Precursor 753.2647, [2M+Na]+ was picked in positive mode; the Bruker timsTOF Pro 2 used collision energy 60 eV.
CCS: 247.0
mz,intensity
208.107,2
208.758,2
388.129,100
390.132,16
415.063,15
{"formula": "C20H19N3O4", "smiles": "CNC(=O)c1ncoc1C1C2CC1N(C(=O)Cc1cc3ccccc3o1)C2"}
